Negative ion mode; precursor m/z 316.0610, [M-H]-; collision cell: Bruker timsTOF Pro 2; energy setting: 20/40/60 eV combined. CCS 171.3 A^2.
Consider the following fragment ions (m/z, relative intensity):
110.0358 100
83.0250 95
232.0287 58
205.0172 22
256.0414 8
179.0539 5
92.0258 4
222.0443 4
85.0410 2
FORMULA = C14H12ClN5O2
SMILES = Cc1nc(C(NC(=O)c2cc[nH]n2)c2ccc(Cl)cc2)no1
NAME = N-[(4-chlorophenyl)(5-methyl-1,2,4-oxadiazol-3-yl)methyl]-1H-pyrazole-3-carboxamide
